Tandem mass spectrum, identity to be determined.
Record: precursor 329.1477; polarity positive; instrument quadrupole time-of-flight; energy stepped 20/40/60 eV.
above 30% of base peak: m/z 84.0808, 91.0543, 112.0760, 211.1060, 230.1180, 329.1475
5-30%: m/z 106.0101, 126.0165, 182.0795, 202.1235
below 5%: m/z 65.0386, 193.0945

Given [M+H]+, one obtains M = 329.1477 - 1.0073 = 328.1404 Da.
Formula: C16H19F3N2O2, +1.7 ppm, RDBE 7 (one of 50 candidates at 10 ppm).
Product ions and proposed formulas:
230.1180 C14H16NO2+, loss of C2H4F3N
211.1060 C8H14F3N2O+, loss of C8H6O
112.0760 C6H10NO+, loss of C10H10F3NO
91.0543 C7H7+, loss of C9H13F3N2O2; benzyl/tropylium
84.0808 C5H10N+, loss of C11H10F3NO2; tetrahydropyridinium (piperidine type)
Fragment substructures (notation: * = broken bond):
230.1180 *C(=O)C1CCCN(C(=O)Cc2ccccc2)C1
211.1060 *N1CCCC(C(=O)NCC(F)(F)F)C1
91.0543 *Cc1ccccc1
84.0808 *C1CCCN(*)C1
Structure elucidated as O=C(NCC(F)(F)F)C1CCCN(C(=O)Cc2ccccc2)C1; its formula is C16H19F3N2O2.
